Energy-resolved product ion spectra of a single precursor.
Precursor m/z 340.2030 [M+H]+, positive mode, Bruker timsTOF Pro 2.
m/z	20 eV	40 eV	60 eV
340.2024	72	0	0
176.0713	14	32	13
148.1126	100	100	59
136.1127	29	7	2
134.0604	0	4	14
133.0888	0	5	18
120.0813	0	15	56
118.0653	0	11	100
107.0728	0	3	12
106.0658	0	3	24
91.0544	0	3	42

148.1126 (C10H14N+) is most intense at low collision energy but is overtaken by 118.0653 (C8H8N+) at high collision energy.
formula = C20H25N3O2
smiles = CCN(C)c1ccccc1CNC(=O)c1ccc(CNC(C)=O)cc1
name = 4-(acetamidomethyl)-N-({2-[ethyl(methyl)amino]phenyl}methyl)benzamide
